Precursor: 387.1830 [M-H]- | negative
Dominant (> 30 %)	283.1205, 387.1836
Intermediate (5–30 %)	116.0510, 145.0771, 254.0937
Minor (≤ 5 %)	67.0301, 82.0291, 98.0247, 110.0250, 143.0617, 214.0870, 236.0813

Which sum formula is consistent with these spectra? C23H24N4O2. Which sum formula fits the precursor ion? C23H23N4O2-. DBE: 14. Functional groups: amide, lactam, benzene ring, pyrazole. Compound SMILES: O=C(NCc1ccccc1-n1cccn1)C1CC(=O)N(CCc2ccccc2)C1. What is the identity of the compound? 5-oxo-1-(2-phenylethyl)-N-{[2-(1H-pyrazol-1-yl)phenyl]methyl}pyrrolidine-3-carboxamide. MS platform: Bruker timsTOF Pro 2. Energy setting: stepped 20/40/60 eV. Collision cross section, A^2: 198.3.
